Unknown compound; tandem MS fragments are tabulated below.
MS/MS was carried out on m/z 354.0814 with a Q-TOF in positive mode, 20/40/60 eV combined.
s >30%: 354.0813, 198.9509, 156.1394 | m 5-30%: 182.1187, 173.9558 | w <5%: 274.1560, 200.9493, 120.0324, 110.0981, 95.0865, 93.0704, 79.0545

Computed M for [M+H]+: 354.0814 - 1.0073 = 353.0741
Elemental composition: C15H20BrN3O2, +0.7 ppm, RDBE 7.
Assigned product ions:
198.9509 C6H4BrN2O+, loss of C9H17NO
182.1187 C10H16NO2+, loss of C5H5BrN2
156.1394 C9H18NO+, loss of C6H3BrN2O
120.0324 C6H4N2O+, loss of C9H17BrNO
93.0704 C7H9+, loss of C8H12BrN3O2
ID: O=C(Nc1ccncc1Br)N1CCC(C2CCOCC2)C1  FORMULA: C15H20BrN3O2
